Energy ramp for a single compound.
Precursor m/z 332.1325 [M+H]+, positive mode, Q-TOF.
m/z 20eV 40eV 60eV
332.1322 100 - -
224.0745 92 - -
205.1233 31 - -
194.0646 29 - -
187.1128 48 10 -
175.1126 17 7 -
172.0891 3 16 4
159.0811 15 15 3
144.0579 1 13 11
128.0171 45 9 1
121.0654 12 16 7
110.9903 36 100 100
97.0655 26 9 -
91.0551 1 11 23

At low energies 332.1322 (C18H22NO3S+) dominates the spectrum; 110.9903 (C5H3OS+) does so at high energies.
FRAGMENTS: 224.0745 C11H14NO2S+; 205.1233 C13H17O2+; 194.0646 C10H12NOS+; 187.1128 C13H15O+; 175.1126 C12H15O+; 172.0891 C12H12O+; 159.0811 C11H11O+; 144.0579 C10H8O+
FORMULA: C18H21NO3S
SMILES: COc1ccccc1C1(CNC(=O)c2cccs2)CCOCC1
